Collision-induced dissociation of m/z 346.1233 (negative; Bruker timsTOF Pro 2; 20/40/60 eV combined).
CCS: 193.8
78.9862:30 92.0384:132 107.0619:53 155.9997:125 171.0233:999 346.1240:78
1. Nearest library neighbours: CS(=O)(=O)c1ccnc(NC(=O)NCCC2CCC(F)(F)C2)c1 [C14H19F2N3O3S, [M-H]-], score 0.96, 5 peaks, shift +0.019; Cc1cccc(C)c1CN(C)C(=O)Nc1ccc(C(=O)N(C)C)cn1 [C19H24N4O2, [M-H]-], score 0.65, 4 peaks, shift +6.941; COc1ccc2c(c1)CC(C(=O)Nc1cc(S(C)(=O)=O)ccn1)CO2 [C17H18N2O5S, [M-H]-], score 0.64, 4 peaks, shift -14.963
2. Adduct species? [M-H]-
3. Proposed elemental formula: C17H21N3O3S
4. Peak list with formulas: 171.0233 C6H7N2O2S-; 155.9997 C5H4N2O2S-; 92.0384 C5H4N2-
5. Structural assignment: Cc1ccc(C(C)NC(=O)Nc2cc(S(C)(=O)=O)ccn2)cc1C
